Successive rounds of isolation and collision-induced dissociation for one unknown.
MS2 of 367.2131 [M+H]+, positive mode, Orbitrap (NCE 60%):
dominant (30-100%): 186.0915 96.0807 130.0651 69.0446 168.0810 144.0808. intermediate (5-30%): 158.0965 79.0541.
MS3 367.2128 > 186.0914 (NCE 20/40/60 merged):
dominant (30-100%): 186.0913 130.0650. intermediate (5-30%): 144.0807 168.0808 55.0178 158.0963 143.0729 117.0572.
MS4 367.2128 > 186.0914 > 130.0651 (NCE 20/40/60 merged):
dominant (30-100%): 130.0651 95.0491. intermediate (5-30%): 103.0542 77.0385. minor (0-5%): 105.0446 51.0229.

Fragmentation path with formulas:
C21H27N4O2+ -(C9H15N3O)-> C12H12NO+ -(C3H4O)-> C9H8N+
FORMULA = C21H26N4O2
SMILES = O=C(CCCc1c[nH]c2ccccc12)NC1CC(Cn2ccnc2)CC1O
